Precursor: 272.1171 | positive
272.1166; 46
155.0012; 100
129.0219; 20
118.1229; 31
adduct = [M+H]+
neutral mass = 271.1088
candidate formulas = C10H14F5N3 (-3.6 ppm), C12H18ClN3O2 (+3.9 ppm), C8H22N3O3PS (-7.8 ppm); 21 CHNOPSFCl formulas within 10 ppm
formula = C12H18ClN3O2
groups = alcohol, urea, pyridine, aryl chloride
name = 1-(5-chloropyridin-3-yl)-3-[(2S)-1-hydroxy-3,3-dimethylbutan-2-yl]urea
smiles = CC(C)(C)C(CO)NC(=O)Nc1cncc(Cl)c1
instrument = Bruker timsTOF Pro 2
collision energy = 20 eV
ccs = 167.7
